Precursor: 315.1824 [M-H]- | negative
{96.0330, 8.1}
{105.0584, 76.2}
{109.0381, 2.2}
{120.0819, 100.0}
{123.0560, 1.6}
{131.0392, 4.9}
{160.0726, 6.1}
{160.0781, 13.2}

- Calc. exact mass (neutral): 316.1899
- Which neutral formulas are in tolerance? C17H24N4O2 (-0.8 ppm), C8H26FN8O2P (-1.1 ppm), C14H28ClF3N2 (+1.2 ppm), C9H26ClFN8O (-1.7 ppm); 19 CHNOPSFCl formulas within 10 ppm
- Molecular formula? C17H24N4O2
- Report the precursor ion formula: C17H23N4O2-
- Exercise: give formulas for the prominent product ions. 160.0781 C10H10NO-; 120.0819 C8H10N-; 105.0584 C7H7N-; 96.0330 C4H4N2O-
- Give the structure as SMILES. CCc1cccc(NC(=O)CN2CCC3C(C2)NC(=O)N3C)c1
- Which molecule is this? 2-[(3aR,7aS)-1-methyl-2-oxo-octahydro-1H-imidazo[4,5-c]pyridin-5-yl]-N-(3-ethylphenyl)acetamide
- Instrument: Bruker timsTOF Pro 2
- Which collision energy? 60 eV
- Collision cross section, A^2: 183.8
